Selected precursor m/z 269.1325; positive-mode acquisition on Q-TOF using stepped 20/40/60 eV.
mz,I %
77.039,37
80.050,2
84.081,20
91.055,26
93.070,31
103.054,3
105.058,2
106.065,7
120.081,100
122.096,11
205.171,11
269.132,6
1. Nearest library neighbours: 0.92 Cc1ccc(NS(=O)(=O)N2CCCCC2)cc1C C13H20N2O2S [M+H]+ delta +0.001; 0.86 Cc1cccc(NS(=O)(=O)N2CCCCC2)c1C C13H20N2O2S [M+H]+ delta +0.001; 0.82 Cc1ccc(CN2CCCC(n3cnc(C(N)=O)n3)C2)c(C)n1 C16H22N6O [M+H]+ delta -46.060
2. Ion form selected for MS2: [M+H]+
3. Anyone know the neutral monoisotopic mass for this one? 268.1245
4. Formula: C13H20N2O2S
5. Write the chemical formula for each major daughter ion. 120.081 C8H10N+; 93.070 C7H9+; 91.055 C7H7+; 84.081 C5H10N+; 77.039 C6H5+
6. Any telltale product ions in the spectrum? 84.081 = tetrahydropyridinium (piperidine type), 77.039 = phenyl
7. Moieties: aniline nitrogen; sulfonamide; benzene ring; piperidine
8. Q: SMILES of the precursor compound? c1c(C)cc(NS(=O)(=O)N2CCCCC2)cc1C
9. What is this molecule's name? N-(3,5-dimethylphenyl)piperidine-1-sulfonamide
